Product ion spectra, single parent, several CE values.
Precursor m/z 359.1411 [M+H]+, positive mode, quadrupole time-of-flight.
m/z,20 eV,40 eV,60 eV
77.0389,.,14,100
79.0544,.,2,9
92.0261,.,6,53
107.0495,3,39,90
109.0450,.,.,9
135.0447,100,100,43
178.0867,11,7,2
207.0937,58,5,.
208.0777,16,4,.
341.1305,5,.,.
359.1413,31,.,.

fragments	208.0777 C11H11FNO2+, 207.0937 C11H12FN2O+, 178.0867 C10H12NO2+, 107.0495 C7H7O+, 92.0261 C6H4O+, 77.0389 C6H5+
formula	C19H19FN2O4
smiles	COc1cccc(C(=O)NCCNC(=O)C2Cc3cc(F)ccc3O2)c1
